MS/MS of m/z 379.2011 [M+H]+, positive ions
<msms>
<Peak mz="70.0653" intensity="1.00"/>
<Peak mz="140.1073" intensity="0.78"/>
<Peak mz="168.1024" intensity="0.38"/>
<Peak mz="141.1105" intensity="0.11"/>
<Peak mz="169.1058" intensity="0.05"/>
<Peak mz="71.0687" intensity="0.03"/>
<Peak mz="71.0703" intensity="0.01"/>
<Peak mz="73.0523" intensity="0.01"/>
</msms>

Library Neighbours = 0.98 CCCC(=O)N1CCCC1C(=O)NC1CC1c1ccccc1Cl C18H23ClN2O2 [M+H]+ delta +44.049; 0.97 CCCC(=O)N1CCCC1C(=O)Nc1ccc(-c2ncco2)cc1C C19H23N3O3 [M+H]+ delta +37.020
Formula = C23H26N2O3
Fragments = 168.1024 C9H14NO2+, 140.1073 C8H14NO+, 70.0653 C4H8N+
Smiles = C(=O)(CCC)N1CCCC1C(=O)Nc1cccc(-c2ccc3c(c2)CCO3)c1
Name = 1-butanoyl-N-[3-(2,3-dihydro-1-benzofuran-5-yl)phenyl]pyrrolidine-2-carboxamide
Instrument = Bruker timsTOF Pro 2
Collision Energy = 20/40/60 eV combined
Ccs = 211.7
